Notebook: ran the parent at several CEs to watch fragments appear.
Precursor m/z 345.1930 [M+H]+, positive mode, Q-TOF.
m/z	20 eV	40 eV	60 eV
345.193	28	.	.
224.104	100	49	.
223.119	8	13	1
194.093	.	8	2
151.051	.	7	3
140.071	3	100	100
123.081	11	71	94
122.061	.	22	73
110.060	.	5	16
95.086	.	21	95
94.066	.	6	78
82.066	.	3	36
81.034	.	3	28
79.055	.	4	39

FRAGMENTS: 223.119 C10H15N4O2+, 123.081 C8H11O+, 122.061 C7H8NO+, 110.060 C6H8NO+, 95.086 C7H11+, 94.066 C6H8N+, 82.066 C5H8N+, 81.034 C5H5O+
FORMULA: C18H24N4O3
SMILES: Cc1noc(C2CC(=O)N(C3CN(C(=O)C=C4CCCCC4)C3)C2)n1
